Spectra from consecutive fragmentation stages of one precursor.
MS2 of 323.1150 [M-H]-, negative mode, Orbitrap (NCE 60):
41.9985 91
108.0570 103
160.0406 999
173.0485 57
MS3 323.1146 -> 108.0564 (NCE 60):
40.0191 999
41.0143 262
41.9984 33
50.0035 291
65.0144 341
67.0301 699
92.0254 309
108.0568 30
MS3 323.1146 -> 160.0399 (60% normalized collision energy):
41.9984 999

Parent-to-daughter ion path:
C17H15N4O3- -(C12H9NO3)-> C5H6N3-
C17H15N4O3- -(C8H9N3O)-> C9H6NO2-
Q: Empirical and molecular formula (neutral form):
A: C17H16N4O3
Q: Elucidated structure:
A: Cc1ccc2c(c1)C(=O)N(C(C)C(=O)Nc1ccnc(C)n1)C2=O
